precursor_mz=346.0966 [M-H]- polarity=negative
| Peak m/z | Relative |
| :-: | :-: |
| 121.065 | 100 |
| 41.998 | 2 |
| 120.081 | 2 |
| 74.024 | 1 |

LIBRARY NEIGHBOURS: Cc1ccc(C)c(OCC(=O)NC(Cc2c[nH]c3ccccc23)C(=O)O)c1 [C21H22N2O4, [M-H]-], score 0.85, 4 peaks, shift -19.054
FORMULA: C17H18ClN3O3
PRECURSOR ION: C17H17ClN3O3-
GROUPS: amide; urea; benzene ring; aryl chloride
SMILES: c1ccc(NC(=O)NNC(=O)COc2cccc(C)c2C)cc1Cl
NAME: N-(3-chlorophenyl)-2-[(2,3-dimethylphenoxy)acetyl]hydrazinecarboxamide
INSTRUMENT: Orbitrap ID-X
COLLISION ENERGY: NCE 60%
